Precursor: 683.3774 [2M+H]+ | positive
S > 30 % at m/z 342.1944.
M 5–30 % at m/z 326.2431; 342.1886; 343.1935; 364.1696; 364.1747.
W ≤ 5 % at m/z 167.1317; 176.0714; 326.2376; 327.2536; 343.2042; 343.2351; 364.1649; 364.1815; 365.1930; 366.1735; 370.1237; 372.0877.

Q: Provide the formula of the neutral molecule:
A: C18H23N5O2
Q: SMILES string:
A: CN(CC(=O)N1CCC(c2nncn2C)CC1)C(=O)c1ccccc1
Q: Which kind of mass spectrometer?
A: Bruker timsTOF Pro 2
Q: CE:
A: 20 eV
Q: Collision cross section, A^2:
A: 252.1
